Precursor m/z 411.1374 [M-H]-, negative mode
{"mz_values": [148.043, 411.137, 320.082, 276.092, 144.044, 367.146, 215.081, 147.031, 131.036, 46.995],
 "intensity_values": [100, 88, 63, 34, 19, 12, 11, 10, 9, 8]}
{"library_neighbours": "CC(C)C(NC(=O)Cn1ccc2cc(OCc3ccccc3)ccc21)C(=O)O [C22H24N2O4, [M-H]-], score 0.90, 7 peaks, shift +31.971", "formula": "C22H24N2O4S", "fragments": "367.146 C21H23N2O2S-, 215.081 C12H11N2O2-, 148.043 C5H10NO2S-, 144.044 C9H6NO-, 46.995 CH3S-", "smiles": "CSCCC(NC(=O)Cn1ccc2cc(OCc3ccccc3)ccc21)C(=O)O", "instrument": "Orbitrap ID-X", "collision_energy": "NCE 20"}
